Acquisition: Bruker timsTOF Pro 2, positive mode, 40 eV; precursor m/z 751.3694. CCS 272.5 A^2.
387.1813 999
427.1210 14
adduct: [2M+Na]+
neutral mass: 364.1899
formula: C21H24N4O2
precursor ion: C42H48N8NaO4+
